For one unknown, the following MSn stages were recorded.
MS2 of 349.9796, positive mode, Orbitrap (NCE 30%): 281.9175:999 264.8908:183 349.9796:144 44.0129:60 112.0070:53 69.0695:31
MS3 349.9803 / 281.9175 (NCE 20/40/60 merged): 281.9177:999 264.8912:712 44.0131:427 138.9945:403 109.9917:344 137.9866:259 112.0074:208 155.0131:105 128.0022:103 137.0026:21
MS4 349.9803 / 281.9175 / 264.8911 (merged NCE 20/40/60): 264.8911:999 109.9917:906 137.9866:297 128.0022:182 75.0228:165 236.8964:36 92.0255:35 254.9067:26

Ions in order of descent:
C12H14ClINO+, minus C5H8 gives C7H6ClINO+, minus H3N gives C7H3ClIO+
- PRECURSOR_TYPE: [M+H]+
- Which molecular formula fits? C12H13ClINO
- Give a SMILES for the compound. O=C(NC1CCCC1)c1cc(I)ccc1Cl
